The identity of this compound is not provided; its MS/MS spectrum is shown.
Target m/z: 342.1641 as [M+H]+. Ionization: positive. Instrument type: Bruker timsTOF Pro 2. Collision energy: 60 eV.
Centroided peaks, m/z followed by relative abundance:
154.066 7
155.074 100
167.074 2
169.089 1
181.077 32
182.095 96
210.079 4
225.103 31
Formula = C19H23N3OS
Smiles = C1CCSCCN1C(=O)NC(C)c1ccc(-c2ccncc2)cc1
Name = N-{1-[4-(pyridin-4-yl)phenyl]ethyl}-1,4-thiazepane-4-carboxamide
